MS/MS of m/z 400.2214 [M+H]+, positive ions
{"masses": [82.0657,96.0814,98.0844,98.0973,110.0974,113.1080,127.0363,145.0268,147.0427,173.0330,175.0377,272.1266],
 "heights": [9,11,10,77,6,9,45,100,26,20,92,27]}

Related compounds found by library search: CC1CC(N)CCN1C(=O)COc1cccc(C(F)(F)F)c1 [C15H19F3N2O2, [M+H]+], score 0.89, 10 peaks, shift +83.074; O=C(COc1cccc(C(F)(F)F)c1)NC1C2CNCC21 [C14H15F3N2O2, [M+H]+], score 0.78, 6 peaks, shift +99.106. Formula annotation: C20H28F3N3O2. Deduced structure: FC(F)(F)c1cccc(OCC(=O)N2CCC(CN3CCN(C)CC3)CC2)c1. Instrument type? Bruker timsTOF Pro 2. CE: 60 eV. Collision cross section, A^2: 185.6.
